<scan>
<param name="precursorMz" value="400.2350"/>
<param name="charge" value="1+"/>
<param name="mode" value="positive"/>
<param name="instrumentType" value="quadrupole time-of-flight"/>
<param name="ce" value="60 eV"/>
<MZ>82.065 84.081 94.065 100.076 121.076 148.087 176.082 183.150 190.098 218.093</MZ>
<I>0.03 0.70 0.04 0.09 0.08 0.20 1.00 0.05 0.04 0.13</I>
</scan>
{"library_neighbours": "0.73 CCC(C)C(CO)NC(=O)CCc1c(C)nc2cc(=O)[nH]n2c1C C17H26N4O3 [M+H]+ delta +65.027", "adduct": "[M+H]+", "formula": "C21H29N5O3", "fragments": "218.093 C11H12N3O2+, 190.098 C10H12N3O+, 183.150 C10H19N2O+, 176.082 C9H10N3O+, 148.087 C8H10N3+, 121.076 C7H9N2+, 100.076 C5H10NO+, 84.081 C5H10N+", "rdbe": "10", "smiles": "Cc1nc2cc(O)nn2c(C)c1CCC(=O)N1CCCC(N2CCCCC2=O)C1", "name": "1'-(3-{2-hydroxy-5,7-dimethylpyrazolo[1,5-a]pyrimidin-6-yl}propanoyl)-[1,3'-bipiperidin]-2-one"}
